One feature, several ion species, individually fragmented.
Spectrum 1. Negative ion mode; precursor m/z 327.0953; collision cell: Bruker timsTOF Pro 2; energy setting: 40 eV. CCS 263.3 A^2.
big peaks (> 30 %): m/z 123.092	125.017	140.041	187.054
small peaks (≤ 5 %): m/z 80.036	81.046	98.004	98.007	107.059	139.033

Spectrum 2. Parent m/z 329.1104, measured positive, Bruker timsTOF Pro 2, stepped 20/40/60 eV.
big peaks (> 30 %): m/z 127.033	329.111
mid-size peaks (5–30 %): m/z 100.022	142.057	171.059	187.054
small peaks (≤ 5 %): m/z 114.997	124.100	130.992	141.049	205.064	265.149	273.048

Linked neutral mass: 328.1026 from 327.0953 as [M-H]-; 328.1031 from 329.1104 as [M+H]+
Q: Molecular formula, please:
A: C13H20N4O2S2
Q: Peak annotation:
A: from the [M+H]+ precursor, 187.054 C7H11N2O2S+; 171.059 C7H11N2OS+; 142.057 C6H10N2S+; 141.049 C6H9N2S+; 127.033 C5H7N2S+
Q: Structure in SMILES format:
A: CC(C)Cn1cnc(S(=O)(=O)Nc2ncc(C(C)C)s2)c1
